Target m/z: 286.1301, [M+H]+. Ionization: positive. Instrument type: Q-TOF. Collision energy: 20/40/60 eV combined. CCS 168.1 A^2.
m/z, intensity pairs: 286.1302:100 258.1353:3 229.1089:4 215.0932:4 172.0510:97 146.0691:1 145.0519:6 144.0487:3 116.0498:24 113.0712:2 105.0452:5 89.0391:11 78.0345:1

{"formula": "C14H15N5O2", "name": "4-[3-(pyridin-4-yl)-1H-pyrazole-4-carbonyl]-1,4-diazepan-2-one", "smiles": "O=C1CN(C(=O)c2cn[nH]c2-c2ccncc2)CCCN1"}
